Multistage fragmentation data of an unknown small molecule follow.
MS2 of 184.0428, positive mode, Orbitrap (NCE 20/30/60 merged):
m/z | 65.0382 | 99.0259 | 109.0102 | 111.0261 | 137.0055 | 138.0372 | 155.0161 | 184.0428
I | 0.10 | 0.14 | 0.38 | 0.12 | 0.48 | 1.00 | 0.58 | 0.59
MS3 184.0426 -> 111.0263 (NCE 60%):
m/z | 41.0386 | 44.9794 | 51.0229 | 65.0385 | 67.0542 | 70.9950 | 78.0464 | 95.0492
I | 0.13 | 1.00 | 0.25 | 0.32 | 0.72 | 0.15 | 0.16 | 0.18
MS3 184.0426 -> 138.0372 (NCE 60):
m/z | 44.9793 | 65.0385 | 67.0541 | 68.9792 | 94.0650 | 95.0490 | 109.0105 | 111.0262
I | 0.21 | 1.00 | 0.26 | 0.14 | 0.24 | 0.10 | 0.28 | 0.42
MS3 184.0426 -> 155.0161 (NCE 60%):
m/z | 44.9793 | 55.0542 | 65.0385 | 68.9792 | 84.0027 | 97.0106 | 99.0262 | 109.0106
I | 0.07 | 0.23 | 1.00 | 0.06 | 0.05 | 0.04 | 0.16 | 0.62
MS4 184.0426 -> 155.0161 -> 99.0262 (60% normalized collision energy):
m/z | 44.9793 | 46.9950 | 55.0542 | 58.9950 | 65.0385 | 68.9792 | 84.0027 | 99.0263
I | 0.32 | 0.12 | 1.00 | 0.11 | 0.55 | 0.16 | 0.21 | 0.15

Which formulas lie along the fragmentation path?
C8H10NO2S+ -(C2H3NO2)-> C6H7S+
C8H10NO2S+ -(CH2O2)-> C7H8NS+
C8H10NO2S+ -(CH3N)-> C7H7O2S+ -(C2O2)-> C5H7S+
adduct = [M+H]+
formula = C8H9NO2S
smiles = O=C(O)C1NCCc2sccc21
